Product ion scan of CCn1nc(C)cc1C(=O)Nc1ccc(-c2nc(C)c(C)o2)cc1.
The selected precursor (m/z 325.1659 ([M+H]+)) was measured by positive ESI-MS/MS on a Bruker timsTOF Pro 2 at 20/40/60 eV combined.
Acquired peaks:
# large (30-100%)
325.1664, 109.0398
# medium (5-30%)
215.0820, 190.0958, 189.1028, 146.0240
# small (0-5%)
297.1346, 279.1240, 188.0942, 187.0870, 145.0404, 137.0714, 120.0447, 119.0606, 118.0290, 111.0918, 90.0338, 83.0603
